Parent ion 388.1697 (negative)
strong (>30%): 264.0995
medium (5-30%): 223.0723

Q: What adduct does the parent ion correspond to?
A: [M-H]-
Q: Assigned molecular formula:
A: C21H20FN7
Q: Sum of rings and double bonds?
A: 15
Q: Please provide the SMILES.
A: CC(Nc1cc(-c2cnn(C)c2)cc(Nc2cnccn2)n1)c1ccc(F)cc1
Q: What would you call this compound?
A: ilginatinib
Q: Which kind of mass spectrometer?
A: Orbitrap ID-X
Q: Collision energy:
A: 60% (normalized)
